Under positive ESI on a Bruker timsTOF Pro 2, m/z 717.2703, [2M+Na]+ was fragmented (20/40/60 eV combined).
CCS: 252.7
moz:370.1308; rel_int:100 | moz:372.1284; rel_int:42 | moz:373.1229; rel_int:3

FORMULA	C18H22ClN3O2
